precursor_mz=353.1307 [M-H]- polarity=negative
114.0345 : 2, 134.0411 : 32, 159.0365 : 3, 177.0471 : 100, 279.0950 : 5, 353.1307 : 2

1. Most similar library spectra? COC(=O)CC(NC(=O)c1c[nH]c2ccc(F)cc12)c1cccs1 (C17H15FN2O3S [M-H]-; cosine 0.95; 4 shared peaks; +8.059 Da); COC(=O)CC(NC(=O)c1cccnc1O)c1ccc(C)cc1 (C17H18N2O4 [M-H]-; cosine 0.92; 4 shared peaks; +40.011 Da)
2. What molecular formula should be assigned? C20H19FN2O3
3. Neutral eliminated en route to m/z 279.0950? C3H6O2
4. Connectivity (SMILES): COC(=O)CC(NC(=O)c1cc2cc(F)ccc2[nH]1)c1ccc(C)cc1
5. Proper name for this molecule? methyl 3-[(5-fluoro-1H-indol-2-yl)formamido]-3-(4-methylphenyl)propanoate
6. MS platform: Bruker timsTOF Pro 2
7. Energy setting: stepped 20/40/60 eV
8. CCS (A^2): 191.9
